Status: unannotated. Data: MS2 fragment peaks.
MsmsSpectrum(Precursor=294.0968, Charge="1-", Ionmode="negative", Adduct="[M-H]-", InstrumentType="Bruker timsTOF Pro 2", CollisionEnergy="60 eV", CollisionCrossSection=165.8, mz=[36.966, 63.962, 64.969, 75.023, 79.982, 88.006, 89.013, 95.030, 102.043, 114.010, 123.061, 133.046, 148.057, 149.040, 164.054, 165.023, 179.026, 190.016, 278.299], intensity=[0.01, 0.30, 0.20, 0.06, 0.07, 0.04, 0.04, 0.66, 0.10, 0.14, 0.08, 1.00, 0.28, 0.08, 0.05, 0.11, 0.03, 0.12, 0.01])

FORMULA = C15H18FNO2S
SMILES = C=CCC1(S(=O)(=O)NC2CCc3cc(F)ccc32)CC1
